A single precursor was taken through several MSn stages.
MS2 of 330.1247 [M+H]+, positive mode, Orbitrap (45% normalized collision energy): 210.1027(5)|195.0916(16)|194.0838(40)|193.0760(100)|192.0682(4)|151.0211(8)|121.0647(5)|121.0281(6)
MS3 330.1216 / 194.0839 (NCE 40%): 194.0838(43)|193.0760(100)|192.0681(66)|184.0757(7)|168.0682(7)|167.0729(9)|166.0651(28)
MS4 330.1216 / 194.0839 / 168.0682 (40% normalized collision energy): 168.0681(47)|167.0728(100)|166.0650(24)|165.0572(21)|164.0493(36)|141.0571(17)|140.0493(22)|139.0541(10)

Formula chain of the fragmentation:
C20H16N3O2+, minus C7H6NO2 gives C13H10N2+, minus C2H2 gives C11H8N2+
Which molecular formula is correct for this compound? C20H15N3O2. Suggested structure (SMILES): c12ccccc1nc1ccccc1c2NNC(=O)c1ccc(O)cc1. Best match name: N'-(acridin-9-yl)-4-hydroxybenzohydrazide.
